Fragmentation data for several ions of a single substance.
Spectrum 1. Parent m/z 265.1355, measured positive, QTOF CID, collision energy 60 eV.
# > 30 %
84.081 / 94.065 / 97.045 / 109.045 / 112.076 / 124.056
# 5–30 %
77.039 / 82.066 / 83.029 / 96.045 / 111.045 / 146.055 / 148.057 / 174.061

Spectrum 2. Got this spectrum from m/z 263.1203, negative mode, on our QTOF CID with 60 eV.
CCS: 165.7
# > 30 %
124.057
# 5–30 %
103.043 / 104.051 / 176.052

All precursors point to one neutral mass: 264.1282 from 265.1355 as [M+H]+; 264.1276 from 263.1203 as [M-H]-.
Formula: C14H17FN2O2
Fragments: from the [M-H]- precursor, 176.052 C10H7FNO-, 124.057 C7H7FN-, 104.051 C7H6N-, 103.043 C7H5N-
Smiles: Cc1cc(NC(=O)C2CCN(C)C(=O)C2)ccc1F
Name: N-(4-fluoro-3-methylphenyl)-1-methyl-2-oxopiperidine-4-carboxamide
